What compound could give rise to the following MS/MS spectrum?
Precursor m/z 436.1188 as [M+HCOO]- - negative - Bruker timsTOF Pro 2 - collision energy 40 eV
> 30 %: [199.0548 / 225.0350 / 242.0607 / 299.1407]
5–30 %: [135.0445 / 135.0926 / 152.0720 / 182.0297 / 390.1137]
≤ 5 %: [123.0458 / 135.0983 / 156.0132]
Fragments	390.1137 C18H20N3O5S-, 299.1407 C17H19N2O3-, 242.0607 C9H12N3O3S-, 199.0548 C8H11N2O2S-, 152.0720 C8H10NO2-, 135.0926 C8H11N2-, 135.0445 C8H7O2-, 123.0458 C7H7O2-
Neutral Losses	CH2O2 (formic acid from the adduct) to 390.1137
Formula	C18H21N3O5S
Smiles	CC(NC(=O)NCCc1ccc2c(c1)OCO2)c1cccc(S(N)(=O)=O)c1
